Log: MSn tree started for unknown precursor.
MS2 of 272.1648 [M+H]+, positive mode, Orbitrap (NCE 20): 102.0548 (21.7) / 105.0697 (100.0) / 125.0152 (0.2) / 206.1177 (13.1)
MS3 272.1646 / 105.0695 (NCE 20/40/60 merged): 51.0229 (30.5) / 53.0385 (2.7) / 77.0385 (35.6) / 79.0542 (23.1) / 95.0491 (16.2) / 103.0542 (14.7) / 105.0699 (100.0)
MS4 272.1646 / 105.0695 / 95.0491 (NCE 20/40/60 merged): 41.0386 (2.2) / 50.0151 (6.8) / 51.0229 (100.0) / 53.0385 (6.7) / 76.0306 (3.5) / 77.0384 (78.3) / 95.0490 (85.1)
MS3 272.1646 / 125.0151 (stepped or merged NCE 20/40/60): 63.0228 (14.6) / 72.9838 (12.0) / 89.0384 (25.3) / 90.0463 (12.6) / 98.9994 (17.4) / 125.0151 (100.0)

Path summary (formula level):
C17H22NO2+, minus C9H13NO2 gives C8H9+
Formula	C17H21NO2
Smiles	CCOC(=O)C1C2C=CC(C2)N1C(C)c1ccccc1
